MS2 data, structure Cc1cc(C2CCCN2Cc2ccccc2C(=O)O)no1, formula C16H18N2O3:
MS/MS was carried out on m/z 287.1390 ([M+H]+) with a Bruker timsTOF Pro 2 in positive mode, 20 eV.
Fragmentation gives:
287.140 = 53 [C16H19N2O3+] / 269.129 = 23 [C16H17N2O2+] / 204.102 = 100 [C12H14NO2+] / 146.061 = 4 [C9H8NO+] / 136.076 = 12 [C8H10NO+] / 135.045 = 9 [C8H7O2+]
